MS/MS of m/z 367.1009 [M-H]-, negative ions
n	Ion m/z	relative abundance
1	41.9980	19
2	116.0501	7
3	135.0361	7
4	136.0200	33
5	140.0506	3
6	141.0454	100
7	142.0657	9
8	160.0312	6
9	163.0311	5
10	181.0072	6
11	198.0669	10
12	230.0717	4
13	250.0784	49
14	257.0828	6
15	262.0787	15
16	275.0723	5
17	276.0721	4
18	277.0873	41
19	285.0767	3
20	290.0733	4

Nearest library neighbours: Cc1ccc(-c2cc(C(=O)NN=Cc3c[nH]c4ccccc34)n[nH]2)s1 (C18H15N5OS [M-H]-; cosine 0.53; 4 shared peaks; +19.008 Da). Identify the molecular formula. C19H14F2N4O2. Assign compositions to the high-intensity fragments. 198.0669 C11H8N3O-; 142.0657 C10H8N-; 141.0454 C9H5N2-; 136.0200 C7H3FNO-; 41.9980 CNO-. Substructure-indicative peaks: 41.9980 = cyanate. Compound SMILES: Cc1nnc(-c2cc3ccccc3n2CC(=O)Nc2ccc(F)cc2F)o1. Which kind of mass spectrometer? Orbitrap ID-X. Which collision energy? 60% (normalized).
